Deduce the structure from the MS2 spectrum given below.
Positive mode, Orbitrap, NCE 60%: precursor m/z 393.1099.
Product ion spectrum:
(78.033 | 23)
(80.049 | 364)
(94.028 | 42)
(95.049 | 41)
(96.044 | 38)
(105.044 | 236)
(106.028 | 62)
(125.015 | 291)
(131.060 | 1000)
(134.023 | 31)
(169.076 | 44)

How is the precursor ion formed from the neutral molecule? [M+H]+
Which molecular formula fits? C21H17ClN4O2
Structure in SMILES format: O=C(NCc1cccc(Cl)c1)c1cccn1Cc1nc(-c2ccccc2)no1
